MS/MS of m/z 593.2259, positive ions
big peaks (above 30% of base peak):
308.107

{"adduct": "[2M+Na]+", "neutral_mass": "285.1176", "formula": "C14H17F2NO3", "rdbe": "6", "instrument": "Bruker timsTOF Pro 2", "collision_energy": "stepped 20/40/60 eV", "ccs": "230.4"}
